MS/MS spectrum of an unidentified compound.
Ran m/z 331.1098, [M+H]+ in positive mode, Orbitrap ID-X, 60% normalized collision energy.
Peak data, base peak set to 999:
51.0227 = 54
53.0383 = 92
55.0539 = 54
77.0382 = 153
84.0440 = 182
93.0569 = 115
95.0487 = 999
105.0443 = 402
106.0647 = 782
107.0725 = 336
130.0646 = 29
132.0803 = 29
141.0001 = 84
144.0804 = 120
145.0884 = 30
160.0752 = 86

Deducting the [M+H]+ adduct from the precursor gives 331.1098 - 1.0073 = 330.1025 Da.
Elemental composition C17H18N2O3S (-3.9 ppm, RDBE 10), picked from 38 formulas within 5 ppm.
Main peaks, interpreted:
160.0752 C10H10NO+, loss of C7H9NO2S
144.0804 C10H10N+, loss of C7H9NO3S
141.0001 C6H5O2S+, loss of C11H14N2O
107.0725 C7H9N+, loss of C10H10NO3S
106.0647 C7H8N+, loss of C10H11NO3S
93.0569 C6H7N+, loss of C11H12NO3S
84.0440 C4H6NO+, loss of C13H13NO2S
77.0382 C6H5+, loss of C11H14N2O3S; phenyl
53.0383 C4H5+, loss of C13H14N2O3S
Identified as O=C1CC(CNS(=O)(=O)c2ccccc2)CN1c1ccccc1 (molecular formula C17H18N2O3S).
